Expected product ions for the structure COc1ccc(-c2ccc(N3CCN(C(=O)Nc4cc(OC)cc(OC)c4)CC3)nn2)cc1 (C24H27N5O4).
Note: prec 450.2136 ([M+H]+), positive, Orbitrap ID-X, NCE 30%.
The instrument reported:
mz: 271.1554 297.1347 180.0654 450.2128 228.1132
INTENSITY: 100 30 27 7 4
assignment: [C15H19N4O+] [C16H17N4O2+] [C9H10NO3+] [C24H28N5O4+] [C13H14N3O+]
